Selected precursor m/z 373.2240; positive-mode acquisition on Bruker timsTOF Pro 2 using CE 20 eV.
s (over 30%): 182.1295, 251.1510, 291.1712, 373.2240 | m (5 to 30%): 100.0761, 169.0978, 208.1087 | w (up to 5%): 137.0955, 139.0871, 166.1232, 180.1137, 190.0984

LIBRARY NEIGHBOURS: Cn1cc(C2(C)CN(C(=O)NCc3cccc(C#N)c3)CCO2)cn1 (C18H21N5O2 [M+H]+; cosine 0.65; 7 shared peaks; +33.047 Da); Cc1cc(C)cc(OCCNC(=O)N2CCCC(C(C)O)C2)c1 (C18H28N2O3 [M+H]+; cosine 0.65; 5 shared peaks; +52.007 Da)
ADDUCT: [M+H]+
NEUTRAL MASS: 372.2161
CANDIDATE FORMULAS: C15H31F3N4OS (-0.9 ppm), C20H28N4O3 (+1.6 ppm), C19H33ClN2O3 (-3.4 ppm); 48 CHNOPSFCl formulas within 10 ppm
FORMULA: C20H28N4O3
DIAGNOSTIC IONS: 100.0761 = methylene-morpholinium
SMILES: Cc1cc(C)cc(OCCNC(=O)N2CCOC(C)(c3cnn(C)c3)C2)c1
NAME: N-[2-(3,5-dimethylphenoxy)ethyl]-2-methyl-2-(1-methyl-1H-pyrazol-4-yl)morpholine-4-carboxamide
